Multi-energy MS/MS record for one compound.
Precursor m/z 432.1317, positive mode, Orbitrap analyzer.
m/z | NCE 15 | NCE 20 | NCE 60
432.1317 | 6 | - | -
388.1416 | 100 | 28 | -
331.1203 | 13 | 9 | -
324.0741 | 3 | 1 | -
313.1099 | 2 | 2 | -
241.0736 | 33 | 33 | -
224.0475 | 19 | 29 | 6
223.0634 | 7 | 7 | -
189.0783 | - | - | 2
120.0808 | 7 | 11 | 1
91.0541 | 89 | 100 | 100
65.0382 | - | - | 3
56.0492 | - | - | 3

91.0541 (C7H7+) becomes the base peak at high energy, while 388.1416 (C20H23ClN3O3+) holds that role at low energy.
{"adduct": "[M+H]+", "fragments": "388.1416 C20H23ClN3O3+; 241.0736 C11H14ClN2O2+; 224.0475 C11H11ClNO2+; 120.0808 C8H10N+; 91.0541 C7H7+", "formula": "C21H22ClN3O5", "smiles": "O=C(CNC(=O)OCc1ccccc1)NCCN1Cc2cc(Cl)ccc2OCC1=O"}
